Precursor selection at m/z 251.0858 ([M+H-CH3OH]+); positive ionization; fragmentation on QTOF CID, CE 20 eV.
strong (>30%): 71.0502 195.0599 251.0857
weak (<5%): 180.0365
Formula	C13H18N2O3S
Smiles	COC(CCSc1nc2ccc(OC)cc2[nH]1)OC
Name	2-[(3,3-dimethoxypropyl)sulfanyl]-6-methoxy-1H-1,3-benzodiazole
